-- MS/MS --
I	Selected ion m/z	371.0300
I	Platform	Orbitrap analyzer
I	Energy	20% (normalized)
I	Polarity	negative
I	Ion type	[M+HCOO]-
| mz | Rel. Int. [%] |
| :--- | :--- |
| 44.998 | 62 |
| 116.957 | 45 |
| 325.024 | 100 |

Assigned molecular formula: C14H15ClN2OS2. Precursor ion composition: C15H16ClN2O3S2-. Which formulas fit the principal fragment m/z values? 325.024 C14H14ClN2OS2-; 116.957 C4H2ClS-. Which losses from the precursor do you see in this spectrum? CH2O2 (formic acid from the adduct) to 325.024. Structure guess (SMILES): O=C(NC1CCN(Cc2ccsc2)C1)c1ccc(Cl)s1.
